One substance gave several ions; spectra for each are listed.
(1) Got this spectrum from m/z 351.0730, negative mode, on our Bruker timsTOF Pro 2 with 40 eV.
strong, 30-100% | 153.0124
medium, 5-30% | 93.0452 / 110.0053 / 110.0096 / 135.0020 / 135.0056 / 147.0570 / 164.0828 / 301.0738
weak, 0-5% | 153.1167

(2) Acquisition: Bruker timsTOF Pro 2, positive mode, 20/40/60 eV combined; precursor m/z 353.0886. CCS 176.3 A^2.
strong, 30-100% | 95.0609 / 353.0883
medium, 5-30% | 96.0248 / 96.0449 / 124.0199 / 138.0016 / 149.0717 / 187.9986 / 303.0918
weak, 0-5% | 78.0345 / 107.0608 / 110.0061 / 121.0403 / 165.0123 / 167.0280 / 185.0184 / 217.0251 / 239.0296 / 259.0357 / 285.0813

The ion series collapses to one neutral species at 352.0803 from 351.0730 as [M-H]-; 352.0813 from 353.0886 as [M+H]+.
Formula	C15H14F2N4O2S
Fragments	from the [M-H]- precursor, 301.0738 C14H13N4O2S-, 164.0828 C8H10N3O-, 153.0124 C6H5N2OS-, 135.0020 C6H3N2S-, 93.0452 C5H5N2-
Smiles	C(=O)(CCNC(=O)c1cccnc1SC(F)F)Nc1ccncc1
